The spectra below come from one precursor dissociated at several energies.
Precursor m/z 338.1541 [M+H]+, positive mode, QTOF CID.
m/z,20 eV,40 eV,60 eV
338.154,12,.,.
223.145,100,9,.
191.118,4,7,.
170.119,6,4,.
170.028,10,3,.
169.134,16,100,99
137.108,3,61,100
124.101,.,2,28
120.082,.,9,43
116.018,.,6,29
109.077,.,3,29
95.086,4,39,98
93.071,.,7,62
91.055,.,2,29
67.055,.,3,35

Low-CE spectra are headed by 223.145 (C12H19N2O2+); high-CE spectra are headed by 137.108 (C8H13N2+).
{"formula": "C16H23N3O3S", "smiles": "COCC1(c2noc(CCn3c(C)csc3=O)n2)CCCCC1"}
